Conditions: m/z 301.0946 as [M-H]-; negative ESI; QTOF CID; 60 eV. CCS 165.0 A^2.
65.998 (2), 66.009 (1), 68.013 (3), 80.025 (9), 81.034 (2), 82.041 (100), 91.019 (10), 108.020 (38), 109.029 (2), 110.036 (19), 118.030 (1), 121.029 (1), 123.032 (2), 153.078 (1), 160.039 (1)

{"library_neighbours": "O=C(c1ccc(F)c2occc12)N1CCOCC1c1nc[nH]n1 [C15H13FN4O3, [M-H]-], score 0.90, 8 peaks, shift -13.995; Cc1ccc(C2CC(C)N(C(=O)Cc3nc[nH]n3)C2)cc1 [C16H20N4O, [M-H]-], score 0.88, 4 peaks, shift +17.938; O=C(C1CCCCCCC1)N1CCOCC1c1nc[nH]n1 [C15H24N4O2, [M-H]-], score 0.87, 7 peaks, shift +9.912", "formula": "C14H14N4O4", "precursor_ion": "C14H13N4O4-", "fragments": "110.036 C4H4N3O-; 108.020 C4H2N3O-; 91.019 C6H3O-; 82.041 C3H4N3-; 80.025 C3H2N3-", "groups": "amide; benzene ring; morpholine", "smiles": "C(=O)(c1cccc2c1OCO2)N1CCOCC1c1nc[nH]n1"}
